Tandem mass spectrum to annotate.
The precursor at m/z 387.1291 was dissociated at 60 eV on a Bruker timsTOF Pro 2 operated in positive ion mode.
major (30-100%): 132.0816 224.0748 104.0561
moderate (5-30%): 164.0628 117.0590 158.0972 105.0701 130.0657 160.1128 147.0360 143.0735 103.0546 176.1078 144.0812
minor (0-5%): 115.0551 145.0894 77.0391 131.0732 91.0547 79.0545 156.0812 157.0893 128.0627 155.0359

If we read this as [M+H]+, the neutral should be 387.1291 - 1.0073 = 386.1218 Da.
Formula: C19H19FN4O2S, +1.4 ppm, RDBE 12 (one of 143 candidates at 10 ppm).
With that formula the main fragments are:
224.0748 C11H14NO2S+, loss of C8H6FN3
164.0628 C8H7FN3+, loss of C11H13NO2S
147.0360 C8H4FN2+, loss of C11H16N2O2S
144.0812 C10H10N+, loss of C9H10FN3O2S
130.0657 C9H8N+, loss of C10H12FN3O2S
105.0701 C8H9+, loss of C11H11FN4O2S
103.0546 C8H7+, loss of C11H13FN4O2S
91.0547 C7H7+, loss of C12H13FN4O2S; benzyl/tropylium
77.0391 C6H5+, loss of C13H15FN4O2S; phenyl
Fragment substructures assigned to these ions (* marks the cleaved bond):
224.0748 *C(C)c1ccc(N2CCCS2(=O)=O)cc1
164.0628 *Nc1ncnc2c(F)cccc12
147.0360 *c1ncnc2c(F)cccc12
105.0701 *c1ccc(C(*)C)cc1
ID: CC(Nc1ncnc2c(F)cccc12)c1ccc(N2CCCS2(=O)=O)cc1  FORMULA: C19H19FN4O2S
